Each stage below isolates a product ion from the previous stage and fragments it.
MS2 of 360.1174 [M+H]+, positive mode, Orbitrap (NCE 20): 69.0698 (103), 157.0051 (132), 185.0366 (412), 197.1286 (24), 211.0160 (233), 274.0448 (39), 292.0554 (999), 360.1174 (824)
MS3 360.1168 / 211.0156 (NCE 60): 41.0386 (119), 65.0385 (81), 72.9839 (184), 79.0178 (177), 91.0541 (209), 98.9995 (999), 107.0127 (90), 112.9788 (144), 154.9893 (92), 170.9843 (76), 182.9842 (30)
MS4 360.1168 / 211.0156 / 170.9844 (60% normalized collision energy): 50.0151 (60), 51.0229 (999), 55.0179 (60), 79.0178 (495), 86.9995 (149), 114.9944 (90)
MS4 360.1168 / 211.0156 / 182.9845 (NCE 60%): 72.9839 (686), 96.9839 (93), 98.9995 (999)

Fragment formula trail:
C17H21ClF2NO3+, minus C7H13F2N gives C10H8ClO3+, minus C3H4 gives C7H4ClO3+
C17H21ClF2NO3+, minus C7H13F2N gives C10H8ClO3+, minus C2H4 gives C8H4ClO3+
1. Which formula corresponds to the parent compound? C17H20ClF2NO3
2. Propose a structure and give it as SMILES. O=C(c1cc(Cl)c2c(c1)OCCCO2)N(CC(F)F)CC1CCC1
